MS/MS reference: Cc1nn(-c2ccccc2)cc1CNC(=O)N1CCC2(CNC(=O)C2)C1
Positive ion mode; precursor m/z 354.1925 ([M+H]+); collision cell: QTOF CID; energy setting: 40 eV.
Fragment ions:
ProductMz | RelativeIntensity | annotation
113.0718 | 6 | C5H9N2O+
124.0763 | 3 | C7H10NO+
130.0658 | 6 | 
159.0923 | 77 | C10H11N2+
167.0821 | 8 | C8H11N2O2+
171.0922 | 100 | C11H11N2+
214.0980 | 21 | C12H12N3O+
